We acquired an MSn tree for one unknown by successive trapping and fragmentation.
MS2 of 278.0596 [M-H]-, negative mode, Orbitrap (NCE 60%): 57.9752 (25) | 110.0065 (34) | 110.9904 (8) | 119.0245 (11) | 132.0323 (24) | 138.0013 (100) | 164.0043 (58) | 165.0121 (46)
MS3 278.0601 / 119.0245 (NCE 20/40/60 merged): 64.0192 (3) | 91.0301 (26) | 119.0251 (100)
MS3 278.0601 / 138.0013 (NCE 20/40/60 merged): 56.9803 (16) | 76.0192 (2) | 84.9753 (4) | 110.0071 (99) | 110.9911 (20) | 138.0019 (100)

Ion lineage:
C12H12N3O3S-, minus C6H8N2O2 gives C6H4NOS-
What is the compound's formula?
C12H13N3O3S
Identify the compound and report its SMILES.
CC(C)NC(=O)Nc1nc2cc3c(cc2s1)OCO3
